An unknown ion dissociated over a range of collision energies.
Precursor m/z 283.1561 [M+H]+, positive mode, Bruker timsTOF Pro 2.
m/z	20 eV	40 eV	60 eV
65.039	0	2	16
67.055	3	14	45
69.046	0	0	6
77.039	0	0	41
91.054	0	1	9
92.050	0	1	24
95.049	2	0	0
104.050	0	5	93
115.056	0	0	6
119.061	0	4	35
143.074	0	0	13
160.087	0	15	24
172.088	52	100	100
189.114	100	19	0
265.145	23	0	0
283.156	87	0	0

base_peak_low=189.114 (C10H13N4+); base_peak_high=172.088 (C10H10N3+)
1. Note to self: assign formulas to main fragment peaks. 265.145 C16H17N4+, 189.114 C10H13N4+, 172.088 C10H10N3+, 160.087 C9H10N3+, 104.050 C7H6N+, 92.050 C6H6N+, 77.039 C6H5+, 67.055 C5H7+
2. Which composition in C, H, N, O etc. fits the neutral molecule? C16H18N4O
3. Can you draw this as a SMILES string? C1C=CCC1C(=O)NCCc1nc(-c2ccccc2)n[nH]1
4. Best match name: N-[2-(3-phenyl-1H-1,2,4-triazol-5-yl)ethyl]cyclopent-3-ene-1-carboxamide
